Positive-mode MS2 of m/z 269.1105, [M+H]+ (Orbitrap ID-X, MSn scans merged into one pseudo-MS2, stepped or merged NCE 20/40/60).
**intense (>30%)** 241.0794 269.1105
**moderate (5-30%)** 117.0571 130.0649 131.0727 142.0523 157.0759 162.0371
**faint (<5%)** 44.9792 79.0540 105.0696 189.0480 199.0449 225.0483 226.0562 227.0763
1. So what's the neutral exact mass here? 268.1034
2. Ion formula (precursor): C16H17N2S+
3. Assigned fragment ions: 241.0794 C14H13N2S+, 226.0562 C13H10N2S+, 162.0371 C9H8NS+, 79.0540 C6H7+
4. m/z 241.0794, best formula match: C14H13N2S+
5. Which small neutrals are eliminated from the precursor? C2H4 (ethylene) to 241.0794
6. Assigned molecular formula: C16H16N2S
7. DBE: 10
8. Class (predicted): Imidazoles
9. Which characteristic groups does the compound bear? benzene ring; imidazole; thiazole
10. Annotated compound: Pifithrin-Beta
11. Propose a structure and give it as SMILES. Cc1ccc(-c2cn3c4c(sc3n2)CCCC4)cc1
